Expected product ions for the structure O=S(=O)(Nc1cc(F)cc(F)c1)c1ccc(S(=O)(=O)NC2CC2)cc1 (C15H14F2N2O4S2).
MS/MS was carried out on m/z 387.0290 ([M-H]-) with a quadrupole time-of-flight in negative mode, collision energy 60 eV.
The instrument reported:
small: 90.0347 [C6H4N-]; 163.0423 | medium: 87.0118 [C6HN-]; 190.9855; 202.0473; 203.0556 | large: 127.0242; 128.0320 [C6H4F2N-]; 267.0175
Ion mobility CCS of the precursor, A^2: 178.2
